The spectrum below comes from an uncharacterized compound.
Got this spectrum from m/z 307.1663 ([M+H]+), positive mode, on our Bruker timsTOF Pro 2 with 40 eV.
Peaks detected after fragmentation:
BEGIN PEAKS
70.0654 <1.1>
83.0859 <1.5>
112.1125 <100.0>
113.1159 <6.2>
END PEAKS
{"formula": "C16H22N2O4", "smiles": "CC1(C)CCN(CC(=O)N2CCc3occc3C2C(=O)O)C1"}
